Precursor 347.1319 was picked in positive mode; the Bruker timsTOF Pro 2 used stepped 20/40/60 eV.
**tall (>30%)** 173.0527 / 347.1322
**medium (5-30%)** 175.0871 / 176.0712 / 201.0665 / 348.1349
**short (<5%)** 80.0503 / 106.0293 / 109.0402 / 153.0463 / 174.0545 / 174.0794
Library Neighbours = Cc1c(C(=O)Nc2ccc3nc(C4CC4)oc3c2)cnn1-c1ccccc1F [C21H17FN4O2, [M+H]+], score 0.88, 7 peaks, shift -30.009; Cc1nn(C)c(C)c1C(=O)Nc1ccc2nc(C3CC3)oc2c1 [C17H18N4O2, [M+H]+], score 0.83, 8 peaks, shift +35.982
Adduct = [M+H]+
Candidate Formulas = C17H16F2N4O2 (+1.4 ppm), C14H20ClF5N2 (+3.2 ppm), C9H21ClF2N8S (-5.8 ppm); 82 CHNOPSFCl formulas within 10 ppm
Formula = C17H16F2N4O2
Smiles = Cc1nn(CC(F)F)cc1C(=O)Nc1ccc2nc(C3CC3)oc2c1
